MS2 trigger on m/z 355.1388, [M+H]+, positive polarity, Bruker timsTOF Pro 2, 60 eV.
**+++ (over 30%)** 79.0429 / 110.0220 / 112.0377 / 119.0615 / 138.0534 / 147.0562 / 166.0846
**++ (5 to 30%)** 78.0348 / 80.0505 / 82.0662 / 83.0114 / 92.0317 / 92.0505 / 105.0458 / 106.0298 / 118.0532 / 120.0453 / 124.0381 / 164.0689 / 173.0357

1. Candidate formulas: C16H17F3N4O2 (+3.3 ppm), C21H17F3N2 (-8.1 ppm), C9H22F3N4O5P (+10.0 ppm); 80 CHNOPSFCl formulas within 10 ppm
2. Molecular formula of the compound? C16H17F3N4O2
3. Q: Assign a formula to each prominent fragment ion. 166.0846 C7H11F3N+; 138.0534 C5H7F3N+; 110.0220 C3H3F3N+
4. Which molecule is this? 5-(pyridin-4-yl)-N-[1-(2,2,2-trifluoroethyl)piperidin-4-yl]-1,2-oxazole-3-carboxamide
5. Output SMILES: O=C(NC1CCN(CC(F)(F)F)CC1)c1cc(-c2ccncc2)on1
